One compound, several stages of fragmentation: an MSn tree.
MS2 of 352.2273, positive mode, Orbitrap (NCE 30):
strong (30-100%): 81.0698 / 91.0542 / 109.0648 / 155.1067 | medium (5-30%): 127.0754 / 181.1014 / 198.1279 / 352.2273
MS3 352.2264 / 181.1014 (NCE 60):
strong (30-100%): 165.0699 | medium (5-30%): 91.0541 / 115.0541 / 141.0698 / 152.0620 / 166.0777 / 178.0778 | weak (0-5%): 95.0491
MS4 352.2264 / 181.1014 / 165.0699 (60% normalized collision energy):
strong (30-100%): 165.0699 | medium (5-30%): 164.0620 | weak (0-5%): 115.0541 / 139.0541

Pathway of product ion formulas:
C23H30NO2+, minus C9H17NO2 gives C14H13+, minus CH4 gives C13H9+
Question: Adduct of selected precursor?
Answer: [M+H]+
Question: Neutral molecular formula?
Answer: C23H29NO2
Question: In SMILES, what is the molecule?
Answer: CCOC(=O)C1CCC(N(Cc2ccccc2)Cc2ccccc2)CC1
